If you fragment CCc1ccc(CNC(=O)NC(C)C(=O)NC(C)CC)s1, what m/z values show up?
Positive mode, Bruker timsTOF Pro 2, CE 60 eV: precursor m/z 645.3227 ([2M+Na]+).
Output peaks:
167.1154 178 C7H16N2NaO+
193.0950 156 C8H14N2NaO2+
334.1563 999 C15H25N3NaO2S+
